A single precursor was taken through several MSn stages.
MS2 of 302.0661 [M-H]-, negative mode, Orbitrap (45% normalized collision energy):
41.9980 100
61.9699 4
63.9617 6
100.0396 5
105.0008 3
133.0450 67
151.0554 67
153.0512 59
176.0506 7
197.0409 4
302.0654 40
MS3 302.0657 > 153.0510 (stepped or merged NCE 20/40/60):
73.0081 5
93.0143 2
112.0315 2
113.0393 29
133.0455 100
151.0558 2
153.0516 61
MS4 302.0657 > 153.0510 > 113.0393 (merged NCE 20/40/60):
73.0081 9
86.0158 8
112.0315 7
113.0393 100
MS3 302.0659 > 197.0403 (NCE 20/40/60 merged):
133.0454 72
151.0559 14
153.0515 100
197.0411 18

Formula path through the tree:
C13H14F2NO3S- -(C4H7NO3S)-> C9H7F2- -(F2H2)-> C9H5-
Question: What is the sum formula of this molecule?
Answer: C13H15F2NO3S
Question: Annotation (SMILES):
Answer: CCCS(=O)(=O)NC(=O)c1cc(C2CC2)c(F)cc1F
